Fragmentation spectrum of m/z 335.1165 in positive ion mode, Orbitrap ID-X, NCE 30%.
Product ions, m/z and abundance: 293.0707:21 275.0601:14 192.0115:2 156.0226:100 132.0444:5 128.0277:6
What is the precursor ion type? [M+H]+. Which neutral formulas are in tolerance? C11H23FO8S (-1.6 ppm), C15H18N4O3S (-2.2 ppm), C16H19N2O4P (+2.9 ppm), C11H21ClF2N2O5 (-4.4 ppm); 37 CHNOPSFCl formulas within 5 ppm. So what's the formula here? C15H18N4O3S. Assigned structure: C(Sc1nncn1C)C(=O)Nc1cccc(C(=O)OC(C)C)c1.
